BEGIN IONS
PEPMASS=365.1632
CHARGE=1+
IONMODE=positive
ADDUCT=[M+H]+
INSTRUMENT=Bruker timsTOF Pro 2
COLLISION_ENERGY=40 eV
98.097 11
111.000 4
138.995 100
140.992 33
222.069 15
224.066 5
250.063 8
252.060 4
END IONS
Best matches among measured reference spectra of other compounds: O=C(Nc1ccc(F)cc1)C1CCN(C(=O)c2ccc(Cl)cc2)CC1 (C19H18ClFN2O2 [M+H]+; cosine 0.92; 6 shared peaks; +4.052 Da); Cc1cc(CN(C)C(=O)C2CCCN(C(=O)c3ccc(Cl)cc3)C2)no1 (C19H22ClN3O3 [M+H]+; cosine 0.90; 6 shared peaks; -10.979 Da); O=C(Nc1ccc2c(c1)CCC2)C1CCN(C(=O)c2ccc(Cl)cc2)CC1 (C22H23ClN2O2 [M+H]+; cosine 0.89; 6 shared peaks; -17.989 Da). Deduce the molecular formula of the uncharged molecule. C19H25ClN2O3. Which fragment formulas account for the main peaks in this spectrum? 222.069 C12H13ClNO+; 138.995 C7H4ClO+; 98.097 C6H12N+. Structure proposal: CC1(O)CCCN(C(=O)C2CCCN(C(=O)c3ccc(Cl)cc3)C2)C1. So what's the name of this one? 1-[1-(4-chlorobenzoyl)piperidine-3-carbonyl]-3-methylpiperidin-3-ol.
